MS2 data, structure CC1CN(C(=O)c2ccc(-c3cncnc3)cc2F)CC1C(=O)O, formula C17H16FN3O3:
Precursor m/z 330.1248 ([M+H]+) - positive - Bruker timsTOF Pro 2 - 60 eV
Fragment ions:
DOMINANT (above 30% of base peak) at m/z 126.0342; 146.0405; 201.0462.
INTERMEDIATE (5-30%) at m/z 95.0300; 100.0184; 119.0294; 154.0404; 173.0512; 174.0585.
MINOR (below 5%) at m/z 99.0241; 144.0446; 175.0673.
CCS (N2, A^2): 180.1
